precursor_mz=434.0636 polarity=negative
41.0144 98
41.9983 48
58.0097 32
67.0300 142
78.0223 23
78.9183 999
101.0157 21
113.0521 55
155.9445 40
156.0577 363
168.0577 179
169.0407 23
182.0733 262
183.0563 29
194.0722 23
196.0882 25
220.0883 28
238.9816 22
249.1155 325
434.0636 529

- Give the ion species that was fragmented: [M-H]-
- Which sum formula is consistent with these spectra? C18H19BrFN5O2
- PRECURSOR_FORMULA: C18H18BrFN5O2-
- Fragment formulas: 249.1155 C12H14FN4O-, 156.0577 C6H7FN3O-, 78.9183 Br-
- Resolved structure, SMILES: CCc1nc(N2CC3CN(C(=O)c4cncc(Br)c4)CC3C2)[nH]c(=O)c1F
- Instrument: Orbitrap ID-X, MSn scans merged into one pseudo-MS2
- Energy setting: stepped or merged NCE 20/40/60
